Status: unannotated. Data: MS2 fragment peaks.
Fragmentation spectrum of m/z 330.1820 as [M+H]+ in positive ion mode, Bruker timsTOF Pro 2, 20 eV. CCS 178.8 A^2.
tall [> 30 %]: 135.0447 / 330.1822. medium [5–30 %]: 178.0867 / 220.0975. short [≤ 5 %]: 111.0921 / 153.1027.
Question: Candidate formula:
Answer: C18H23N3O3
Question: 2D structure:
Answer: COc1ccccc1C(=O)N1CCOCC1c1c(C)nn(C)c1C
